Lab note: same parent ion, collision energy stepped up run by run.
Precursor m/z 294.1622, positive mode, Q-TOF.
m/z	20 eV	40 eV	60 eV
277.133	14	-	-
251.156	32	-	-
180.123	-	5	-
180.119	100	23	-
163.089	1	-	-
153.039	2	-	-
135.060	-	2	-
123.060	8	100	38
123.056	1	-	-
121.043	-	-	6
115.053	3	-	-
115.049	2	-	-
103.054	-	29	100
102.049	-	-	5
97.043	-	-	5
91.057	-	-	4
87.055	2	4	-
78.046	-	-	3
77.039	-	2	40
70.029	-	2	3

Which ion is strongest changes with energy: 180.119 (C11H15FN+) at the low end, 103.054 (C8H7+) at the high end.
Q: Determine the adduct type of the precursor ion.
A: [M+H]+
Q: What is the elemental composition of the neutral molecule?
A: C15H20FN3O2
Q: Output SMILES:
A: O=C(N)NC(C)C(=O)N(CCc1cccc(F)c1)C1CC1
Q: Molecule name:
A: 2-(carbamoylamino)-N-cyclopropyl-N-[2-(3-fluorophenyl)ethyl]propanamide
